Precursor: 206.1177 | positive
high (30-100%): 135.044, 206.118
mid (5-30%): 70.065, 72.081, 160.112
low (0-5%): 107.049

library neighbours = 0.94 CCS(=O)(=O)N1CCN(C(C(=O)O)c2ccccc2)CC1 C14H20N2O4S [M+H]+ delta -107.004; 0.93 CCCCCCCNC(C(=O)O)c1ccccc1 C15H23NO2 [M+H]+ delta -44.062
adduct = [M+H]+
formula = C12H15NO2
fragments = 160.112 C11H14N+, 135.044 C8H7O2+, 107.049 C7H7O+, 72.081 C4H10N+, 70.065 C4H8N+
neutral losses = CH2O2 (formic acid (or H2O + CO)) to 160.112, C4H9N (pyrrolidine) to 135.044
diagnostic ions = 70.065 = pyrrolinium (proline/pyrrolidine immonium)
rdbe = 6
smiles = O=C(O)C(c1ccccc1)N1CCCC1
instrument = Orbitrap ID-X
collision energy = NCE 20%
